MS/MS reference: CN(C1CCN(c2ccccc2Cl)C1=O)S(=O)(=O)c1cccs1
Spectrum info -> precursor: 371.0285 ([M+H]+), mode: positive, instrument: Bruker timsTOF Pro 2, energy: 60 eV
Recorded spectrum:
77.039   21
82.995   5
98.990   7
104.050   6
105.058   5
111.000   5
118.066   3
127.019   7
130.066   11
138.011   12
140.026   100
146.957   5
152.998   8
154.042   4
166.042   4
194.037   41
Collision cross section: 176.2
